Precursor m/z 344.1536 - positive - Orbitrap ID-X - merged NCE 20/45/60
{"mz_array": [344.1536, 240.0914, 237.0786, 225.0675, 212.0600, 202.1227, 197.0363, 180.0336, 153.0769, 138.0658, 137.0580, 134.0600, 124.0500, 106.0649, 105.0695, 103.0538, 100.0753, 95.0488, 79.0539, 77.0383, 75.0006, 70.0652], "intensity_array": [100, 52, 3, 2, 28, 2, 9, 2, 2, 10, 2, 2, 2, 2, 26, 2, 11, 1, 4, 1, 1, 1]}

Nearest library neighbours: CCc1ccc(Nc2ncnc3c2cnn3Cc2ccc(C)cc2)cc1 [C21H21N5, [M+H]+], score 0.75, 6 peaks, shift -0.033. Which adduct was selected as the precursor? [M+H]+. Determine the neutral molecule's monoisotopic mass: 343.1467. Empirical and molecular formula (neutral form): C17H21N5OS. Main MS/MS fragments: 240.0914 C9H14N5OS+, 212.0600 C7H10N5OS+, 105.0695 C8H9+, 79.0539 C6H7+. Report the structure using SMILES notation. CCn1c(SCCc2ccccc2)nnc1-c1cn(C)nc1OC.
